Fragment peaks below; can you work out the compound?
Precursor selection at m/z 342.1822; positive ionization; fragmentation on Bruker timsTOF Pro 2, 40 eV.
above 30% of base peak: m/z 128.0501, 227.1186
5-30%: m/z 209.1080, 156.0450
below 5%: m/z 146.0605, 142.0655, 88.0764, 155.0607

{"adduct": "[M+H]+", "fragments": "227.1186 C14H15N2O+; 209.1080 C14H13N2+; 128.0501 C9H6N+", "formula": "C19H23N3O3", "groups": "amide, benzene ring, pyridine, morpholine", "smiles": "CC(C)C(NC(=O)c1nccc2ccccc12)C(=O)N1CCOCC1"}
